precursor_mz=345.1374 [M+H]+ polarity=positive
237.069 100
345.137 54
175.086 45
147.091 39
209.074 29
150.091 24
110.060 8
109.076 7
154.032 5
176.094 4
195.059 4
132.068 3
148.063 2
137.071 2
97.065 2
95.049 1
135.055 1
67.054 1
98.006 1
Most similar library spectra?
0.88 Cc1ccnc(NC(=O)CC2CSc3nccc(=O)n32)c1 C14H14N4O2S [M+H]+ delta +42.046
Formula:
C17H20N4O2S
Functional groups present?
amide, thioether, pyridine, pyrimidine
Write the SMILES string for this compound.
Cc1cccnc1NC(=O)CC1CSc2nc(C(C)C)cc(=O)n21
Instrument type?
Orbitrap ID-X
Collision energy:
NCE 20/30/60 merged
